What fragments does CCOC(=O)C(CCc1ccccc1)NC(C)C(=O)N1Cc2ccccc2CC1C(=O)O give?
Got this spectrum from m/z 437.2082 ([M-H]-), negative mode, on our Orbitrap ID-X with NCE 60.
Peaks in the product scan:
41.9980;14[CNO-]  55.0183;7[C3H3O-]  72.0450;25[C3H6NO-]  91.0548;100[C7H7-]  95.0368;15[C5H5NO-]  105.0702;15[C8H9-]  115.0547;9[C9H7-]  130.0656;94[C9H8N-]  132.0813;13[C9H10N-]  176.0710;38[C10H10NO2-]  186.0915;7[C12H12NO-]  188.1070;16[C12H14NO-].
